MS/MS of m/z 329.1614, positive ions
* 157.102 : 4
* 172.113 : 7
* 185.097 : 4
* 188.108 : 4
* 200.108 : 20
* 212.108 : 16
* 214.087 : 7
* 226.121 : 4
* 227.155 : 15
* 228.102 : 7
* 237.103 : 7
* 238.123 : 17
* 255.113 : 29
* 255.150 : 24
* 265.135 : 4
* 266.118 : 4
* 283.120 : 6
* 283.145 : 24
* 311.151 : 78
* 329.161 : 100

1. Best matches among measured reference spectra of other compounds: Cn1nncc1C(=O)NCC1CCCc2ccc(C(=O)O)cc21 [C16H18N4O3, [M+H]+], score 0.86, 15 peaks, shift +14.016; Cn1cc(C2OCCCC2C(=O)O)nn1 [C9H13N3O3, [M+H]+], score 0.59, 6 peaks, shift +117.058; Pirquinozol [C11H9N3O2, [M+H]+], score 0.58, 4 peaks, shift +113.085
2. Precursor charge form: [M+H]+
3. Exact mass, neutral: 328.1535
4. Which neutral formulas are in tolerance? C12H23F3N4OS (-1.0 ppm), C17H20N4O3 (+1.8 ppm), C13H28O7S (-4.4 ppm), C10H25FN6OS2 (+7.9 ppm), C15H19F3N4O (+9.2 ppm); 45 CHNOPSFCl formulas within 10 ppm
5. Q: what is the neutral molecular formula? C17H20N4O3
6. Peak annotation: 311.151 C17H19N4O2+; 200.108 C13H14NO+; 172.113 C12H14N+
7. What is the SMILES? CCn1nncc1C(=O)NCC1CCCc2ccc(C(=O)O)cc21
8. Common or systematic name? 8-{[(1-ethyl-1H-1,2,3-triazol-5-yl)formamido]methyl}-5,6,7,8-tetrahydronaphthalene-2-carboxylic acid
9. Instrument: Bruker timsTOF Pro 2
10. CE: 20 eV
11. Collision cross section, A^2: 176.9
